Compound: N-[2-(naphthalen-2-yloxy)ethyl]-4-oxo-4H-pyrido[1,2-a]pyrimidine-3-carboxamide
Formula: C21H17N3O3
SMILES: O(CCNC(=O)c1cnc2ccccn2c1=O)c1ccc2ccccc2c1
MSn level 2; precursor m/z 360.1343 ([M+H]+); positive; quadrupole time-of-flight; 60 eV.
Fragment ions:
{78.0351, 100}; {105.0458, 51}; {115.0554, 4}; {127.0550, 4}; {128.0625, 6}; {131.0613, 3}; {132.0689, 6}; {145.0768, 3}; {147.0558, 3}; {172.0514, 28};
{173.0382, 16}
Collision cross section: 172.2
